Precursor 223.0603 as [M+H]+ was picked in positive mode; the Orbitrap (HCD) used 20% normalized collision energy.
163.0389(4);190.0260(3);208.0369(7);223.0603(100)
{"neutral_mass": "222.0528", "formula": "C11H10O5", "precursor_ion": "C11H11O5+", "fragments": "208.0369 C10H8O5+; 190.0260 C10H6O4+; 163.0389 C9H7O3+", "rdbe": "7", "class": "Hydroxycoumarins", "np_class": "Shikimates and Phenylpropanoids / Coumarins", "smiles": "COc1cc2ccc(=O)oc2c(O)c1OC", "name": "Fraxidin"}
